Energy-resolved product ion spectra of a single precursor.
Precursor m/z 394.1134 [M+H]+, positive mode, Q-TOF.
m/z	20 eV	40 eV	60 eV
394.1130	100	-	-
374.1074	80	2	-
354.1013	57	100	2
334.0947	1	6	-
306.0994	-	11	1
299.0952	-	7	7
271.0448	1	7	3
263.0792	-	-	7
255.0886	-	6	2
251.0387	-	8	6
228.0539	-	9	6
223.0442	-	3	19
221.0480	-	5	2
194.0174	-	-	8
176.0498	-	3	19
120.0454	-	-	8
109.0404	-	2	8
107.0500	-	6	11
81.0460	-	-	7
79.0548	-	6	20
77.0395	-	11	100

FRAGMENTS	374.1074 C17H14F2N5O3+; 354.1013 C17H13FN5O3+
FORMULA	C17H14F3N5O3
SMILES	COc1ccc(-n2ncc(C(=O)Nc3ccc(O)c(C)c3)c2C(F)(F)F)nn1
NAME	N-(4-hydroxy-3-methylphenyl)-1-(6-methoxypyridazin-3-yl)-5-(trifluoromethyl)-1H-pyrazole-4-carboxamide
